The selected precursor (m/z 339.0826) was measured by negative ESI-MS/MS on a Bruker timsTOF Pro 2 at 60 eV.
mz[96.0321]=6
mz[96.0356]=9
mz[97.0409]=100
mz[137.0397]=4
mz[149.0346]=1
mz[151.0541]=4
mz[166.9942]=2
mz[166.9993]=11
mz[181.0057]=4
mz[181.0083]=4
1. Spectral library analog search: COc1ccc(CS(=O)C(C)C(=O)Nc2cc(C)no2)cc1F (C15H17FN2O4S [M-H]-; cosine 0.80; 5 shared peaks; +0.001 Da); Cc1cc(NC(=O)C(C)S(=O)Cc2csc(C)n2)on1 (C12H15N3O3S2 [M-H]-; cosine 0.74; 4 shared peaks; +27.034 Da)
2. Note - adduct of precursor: [M-H]-
3. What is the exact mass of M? 340.0893
4. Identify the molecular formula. C15H17FN2O4S
5. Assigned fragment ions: 181.0083 C7H5N2O2S-, 97.0409 C4H5N2O-
6. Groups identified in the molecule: amide; methoxy; benzene ring; aryl fluoride
7. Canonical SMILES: COc1ccc(F)cc1CS(=O)C(C)C(=O)Nc1cc(C)no1
